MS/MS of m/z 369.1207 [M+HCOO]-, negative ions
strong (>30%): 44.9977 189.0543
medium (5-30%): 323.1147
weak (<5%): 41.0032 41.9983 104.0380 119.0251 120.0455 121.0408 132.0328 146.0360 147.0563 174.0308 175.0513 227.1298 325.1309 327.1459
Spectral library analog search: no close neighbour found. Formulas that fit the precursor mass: C17H16N4O3 (+0.8 ppm), C15H18F2N4S (+1.5 ppm), C12H19F3N4OS (-2.1 ppm), C14H17FN4O4 (-2.7 ppm), C12H25ClN4S2 (+4.9 ppm); 26 CHNOPSFCl formulas within 5 ppm. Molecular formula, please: C17H16N4O3. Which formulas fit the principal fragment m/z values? 323.1147 C17H15N4O3-; 189.0543 C9H7N3O2-; 175.0513 C9H7N2O2-; 147.0563 C8H7N2O-; 146.0360 C7H4N3O-; 41.9983 CNO-. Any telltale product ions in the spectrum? 41.9983 = cyanate. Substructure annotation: amide, benzene ring, furan, pyrazole. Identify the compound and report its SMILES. Cn1cc(C(=O)NCc2ccc(C(N)=O)cc2)c(-c2ccoc2)n1. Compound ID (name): N-[(4-carbamoylphenyl)methyl]-3-(furan-3-yl)-1-methyl-1H-pyrazole-4-carboxamide. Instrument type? Orbitrap ID-X, MSn scans merged into one pseudo-MS2. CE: merged NCE 15/20/40/60.
